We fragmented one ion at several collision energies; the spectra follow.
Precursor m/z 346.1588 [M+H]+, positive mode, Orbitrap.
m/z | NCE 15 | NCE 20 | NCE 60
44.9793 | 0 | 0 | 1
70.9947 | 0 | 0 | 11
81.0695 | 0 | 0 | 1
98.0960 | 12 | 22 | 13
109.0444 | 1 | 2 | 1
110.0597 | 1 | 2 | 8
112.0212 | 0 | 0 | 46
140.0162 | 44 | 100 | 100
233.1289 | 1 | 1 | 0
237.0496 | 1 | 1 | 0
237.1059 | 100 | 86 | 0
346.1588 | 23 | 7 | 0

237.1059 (C12H17N2OS+) dominates at low energy and 140.0162 (C6H6NOS+) at high energy.
- Which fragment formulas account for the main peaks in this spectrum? 237.1059 C12H17N2OS+, 140.0162 C6H6NOS+, 112.0212 C5H6NS+, 98.0960 C6H12N+
- So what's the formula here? C18H23N3O2S
- SMILES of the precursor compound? Cc1nc(C)c(C(=O)N2CCC(COc3ncccc3C)CC2)s1
